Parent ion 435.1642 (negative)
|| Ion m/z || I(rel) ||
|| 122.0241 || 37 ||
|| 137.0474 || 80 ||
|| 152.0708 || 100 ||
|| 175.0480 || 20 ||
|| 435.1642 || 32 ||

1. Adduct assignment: [M-H]-
2. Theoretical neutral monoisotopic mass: 436.1722
3. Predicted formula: C21H23F3N4O3
4. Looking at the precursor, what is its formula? C21H22F3N4O3-
5. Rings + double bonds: 11
6. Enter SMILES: COc1cccc(NC(=O)N2CCC3CN(c4ccc(C(F)(F)F)cn4)CC32)c1OC
7. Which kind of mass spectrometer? Orbitrap ID-X
8. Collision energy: stepped or merged NCE 20/30/60
